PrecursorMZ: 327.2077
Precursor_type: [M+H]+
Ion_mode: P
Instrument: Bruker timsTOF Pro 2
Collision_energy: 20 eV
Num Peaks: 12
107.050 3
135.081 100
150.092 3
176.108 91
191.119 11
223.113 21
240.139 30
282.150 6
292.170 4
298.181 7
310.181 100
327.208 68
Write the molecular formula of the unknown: C20H26N2O2. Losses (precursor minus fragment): H3N (ammonia) to 310.181. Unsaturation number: 9. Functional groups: amide, secondary amine, benzene ring. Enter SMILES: CC(C)C(=O)Nc1cccc(CNCc2cccc(OCC)c2)c1.
